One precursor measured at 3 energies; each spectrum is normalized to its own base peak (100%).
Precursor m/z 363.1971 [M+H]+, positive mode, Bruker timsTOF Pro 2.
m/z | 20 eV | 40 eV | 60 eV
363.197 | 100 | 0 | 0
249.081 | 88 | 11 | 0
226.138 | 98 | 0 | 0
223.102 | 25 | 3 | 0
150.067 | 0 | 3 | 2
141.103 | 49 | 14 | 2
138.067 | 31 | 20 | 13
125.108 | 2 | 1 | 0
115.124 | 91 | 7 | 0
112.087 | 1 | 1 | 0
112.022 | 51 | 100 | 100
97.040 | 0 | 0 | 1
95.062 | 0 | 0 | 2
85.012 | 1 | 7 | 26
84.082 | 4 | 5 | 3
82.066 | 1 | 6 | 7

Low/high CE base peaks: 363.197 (C17H27N6OS+) / 112.022 (C5H6NS+).
Elemental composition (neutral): C17H26N6OS. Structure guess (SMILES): Cc1nn(C)cc1NC(=O)N1CCC(CN(C)Cc2scnc2C)C1.
